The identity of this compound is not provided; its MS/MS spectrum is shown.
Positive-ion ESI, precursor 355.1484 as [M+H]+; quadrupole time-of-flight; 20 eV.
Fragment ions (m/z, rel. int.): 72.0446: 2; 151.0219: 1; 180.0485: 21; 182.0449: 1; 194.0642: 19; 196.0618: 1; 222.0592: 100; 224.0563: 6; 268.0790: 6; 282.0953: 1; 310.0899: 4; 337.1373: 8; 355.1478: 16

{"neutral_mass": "354.1402", "formula": "C20H22N2O2S", "smiles": "CN(C)C(=O)CSc1ccccc1C(=O)Nc1ccc2c(c1)CCC2"}
